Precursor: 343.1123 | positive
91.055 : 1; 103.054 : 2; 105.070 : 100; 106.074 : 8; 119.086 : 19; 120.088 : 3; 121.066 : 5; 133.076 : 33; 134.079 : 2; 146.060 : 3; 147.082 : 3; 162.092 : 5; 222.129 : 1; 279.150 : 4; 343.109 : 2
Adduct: [M+H]+
Formula: C18H18N2O3S
Precursor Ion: C18H19N2O3S+
Fragments: 133.076 C8H9N2+; 105.070 C8H9+
Smiles: o1nc(-c2cccc(C)c2)nc1CS(=O)(=O)Cc1cccc(C)c1
Instrument: Bruker timsTOF Pro 2
Collision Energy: 20 eV
